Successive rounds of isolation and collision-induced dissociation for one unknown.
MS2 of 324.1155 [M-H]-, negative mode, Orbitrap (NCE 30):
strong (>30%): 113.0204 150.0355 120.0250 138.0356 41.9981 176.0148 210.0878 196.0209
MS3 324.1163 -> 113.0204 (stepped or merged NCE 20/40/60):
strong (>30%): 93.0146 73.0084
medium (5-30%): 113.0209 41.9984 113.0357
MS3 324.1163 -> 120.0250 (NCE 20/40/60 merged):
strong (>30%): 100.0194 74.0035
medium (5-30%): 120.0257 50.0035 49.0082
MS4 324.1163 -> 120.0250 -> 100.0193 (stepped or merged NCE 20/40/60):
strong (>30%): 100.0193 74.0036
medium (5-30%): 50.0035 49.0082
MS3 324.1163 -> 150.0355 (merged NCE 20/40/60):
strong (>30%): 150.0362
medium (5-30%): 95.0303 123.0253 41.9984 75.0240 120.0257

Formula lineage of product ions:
C15H16F2N3O3- -(C9H13N3O3)-> C6H3F2-
C15H16F2N3O3- -(C8H13FN2O3)-> C7H3FN- -(FH)-> C7H2N-
FORMULA: C15H17F2N3O3
SMILES: CC1CN(C(=O)CNC(=O)c2ccc(F)cc2F)CC(=O)N1C
NAME: N-[2-(3,4-dimethyl-5-oxopiperazin-1-yl)-2-oxoethyl]-2,4-difluorobenzamide
